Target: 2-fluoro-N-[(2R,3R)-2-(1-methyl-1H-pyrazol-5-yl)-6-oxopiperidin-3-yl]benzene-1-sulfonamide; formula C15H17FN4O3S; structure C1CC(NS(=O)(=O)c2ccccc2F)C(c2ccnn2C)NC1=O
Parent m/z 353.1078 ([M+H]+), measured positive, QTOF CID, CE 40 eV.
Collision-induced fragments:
83.061 ... 0.175
95.030 ... 0.065
95.061 ... 0.062
133.077 ... 0.123
136.088 ... 0.065
148.087 ... 0.292
149.095 ... 0.197
150.103 ... 1.000
158.992 ... 0.064
176.083 ... 0.077
177.090 ... 0.649
194.116 ... 0.089
CCS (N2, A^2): 176.2
